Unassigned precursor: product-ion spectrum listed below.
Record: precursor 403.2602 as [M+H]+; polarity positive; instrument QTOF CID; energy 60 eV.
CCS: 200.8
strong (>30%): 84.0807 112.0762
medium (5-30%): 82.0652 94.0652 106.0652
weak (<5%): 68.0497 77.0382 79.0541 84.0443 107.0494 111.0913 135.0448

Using [M+H]+, the arithmetic 403.2602 - 1.0073 gives 402.2529 Da for M.
Formula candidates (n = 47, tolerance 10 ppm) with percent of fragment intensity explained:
C16H34N8O2S +0.9 ppm, 100%
C23H34N2O4 +2.6 ppm, 100%
C21H31FN6O -3.5 ppm, 100%
C17H35N6O3P +5.2 ppm, 100%
C23H35ClN4 -5.2 ppm, 100%
Peak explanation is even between C23H34N2O4 and C23H35ClN4. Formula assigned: C23H34N2O4 (+2.6 ppm, RDBE 8).
Subformula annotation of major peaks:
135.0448 C8H7O2+, loss of C15H28N2O2
112.0762 C6H10NO+, loss of C17H25NO3
106.0652 C7H8N+, loss of C16H27NO4
94.0652 C6H8N+, loss of C17H27NO4
84.0807 C5H10N+, loss of C18H25NO4; tetrahydropyridinium (piperidine type)
82.0652 C5H8N+, loss of C18H27NO4
79.0541 C6H7+, loss of C17H28N2O4
Fragment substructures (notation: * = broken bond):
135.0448 *OC(=O)C(*)c1ccccc1
106.0652 *NC(*)c1ccccc1
84.0807 *C1CCN(*)CC1
82.0652 *C1CCN(*)CC1
Formula C23H34N2O4 - structure CC(C)(C)OC(=O)C(NC(=O)C1CCN(C(=O)C(C)(C)C)CC1)c1ccccc1.
